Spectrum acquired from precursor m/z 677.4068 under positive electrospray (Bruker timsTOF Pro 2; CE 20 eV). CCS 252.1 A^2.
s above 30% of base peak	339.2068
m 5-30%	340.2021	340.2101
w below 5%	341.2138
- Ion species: [2M+H]+
- Anyone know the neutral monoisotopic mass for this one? 338.1994
- What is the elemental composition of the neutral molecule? C21H26N2O2
- Fragment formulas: 339.2068 C21H27N2O2+
